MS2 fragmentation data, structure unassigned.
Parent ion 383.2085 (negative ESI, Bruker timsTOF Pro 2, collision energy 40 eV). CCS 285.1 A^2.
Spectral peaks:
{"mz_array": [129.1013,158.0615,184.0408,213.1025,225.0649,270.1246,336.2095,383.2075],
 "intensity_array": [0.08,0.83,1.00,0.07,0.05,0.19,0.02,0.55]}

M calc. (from [M-H]-): 383.2085 + 1.0073 = 384.2158 Da
Formula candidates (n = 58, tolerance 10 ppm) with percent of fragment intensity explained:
C21H28N4O3 -0.9 ppm, 97%
C16H29ClN8O +1.3 ppm, 96%
C13H30ClFN8O2 -1.7 ppm, 95%
C14H28N10OS -2.7 ppm, 98%
Rather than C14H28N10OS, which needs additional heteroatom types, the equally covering C21H28N4O3 is selected (-0.9 ppm, RDBE 10).
Fragment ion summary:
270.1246 C15H16N3O2-, loss of C6H11NO
225.0649 C13H9N2O2-, loss of C8H18N2O
213.1025 C13H13N2O-, loss of C8H14N2O2
184.0408 C11H6NO2-, loss of C10H21N3O
158.0615 C10H8NO-, loss of C11H19N3O2
129.1013 C6H13N2O-, loss of C15H14N2O2
The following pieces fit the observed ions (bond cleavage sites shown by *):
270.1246 *N1CCN(C(=O)c2c(O)nc3ccccc3c2C)CC1
184.0408 *C(=O)c1c(O)nc2ccccc2c1C
158.0615 *c1c(O)nc2ccccc2c1C
129.1013 *N(*)CC(=O)NC(C)CC
What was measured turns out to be CCC(C)NC(=O)CN1CCN(C(=O)c2c(O)nc3ccccc3c2C)CC1, i.e. C21H28N4O3.
